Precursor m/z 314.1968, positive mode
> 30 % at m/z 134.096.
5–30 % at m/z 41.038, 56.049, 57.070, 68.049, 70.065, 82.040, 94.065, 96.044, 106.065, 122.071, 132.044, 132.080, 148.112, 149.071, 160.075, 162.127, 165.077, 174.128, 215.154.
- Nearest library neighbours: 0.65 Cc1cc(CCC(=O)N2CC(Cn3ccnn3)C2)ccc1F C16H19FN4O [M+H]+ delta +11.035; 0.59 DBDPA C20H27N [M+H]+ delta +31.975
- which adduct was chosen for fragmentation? [M+H]+
- Which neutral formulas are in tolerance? C13H28FNO6 (-1.7 ppm), C16H27NO5 (+1.9 ppm), C17H23N5O (-2.4 ppm); 9 CHNOPSFCl formulas within 5 ppm
- Formula: C17H23N5O
- Substructures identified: urea; benzene ring
- Top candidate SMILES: CC(C)(C)c1ccc(NC(=O)N2CC(Cn3ccnn3)C2)cc1
- Instrument: Orbitrap ID-X
- CE: 60% (normalized)
